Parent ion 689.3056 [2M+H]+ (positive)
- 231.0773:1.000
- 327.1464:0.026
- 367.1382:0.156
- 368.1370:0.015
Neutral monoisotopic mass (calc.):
344.1485
What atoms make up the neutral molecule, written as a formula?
C17H20N4O4
DBE:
10
Moieties:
amide, lactam, benzene ring
Enter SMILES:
CCc1nc(COc2ccc(C(=O)NC3CCN(C)C3=O)cc2)no1
Instrument:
Bruker timsTOF Pro 2
Which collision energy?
60 eV
Collision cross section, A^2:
250.7
